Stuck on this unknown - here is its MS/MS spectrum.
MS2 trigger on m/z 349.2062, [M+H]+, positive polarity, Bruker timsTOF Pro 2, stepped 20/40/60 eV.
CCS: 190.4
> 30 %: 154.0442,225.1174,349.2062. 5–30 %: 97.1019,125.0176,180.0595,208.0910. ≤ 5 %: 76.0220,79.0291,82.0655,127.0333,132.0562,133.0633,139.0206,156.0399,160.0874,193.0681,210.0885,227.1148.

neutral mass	348.1984
precursor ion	C18H29N4OS+
fragments	225.1174 C10H17N4S+, 208.0910 C10H14N3S+, 154.0442 C6H8N3S+
formula	C18H28N4OS
rdbe	7
groups	amide, aniline nitrogen, thioether, piperidine
smiles	c1cc(N2CCC(NC(=O)CC3CCCCC3)CC2)nnc1SC
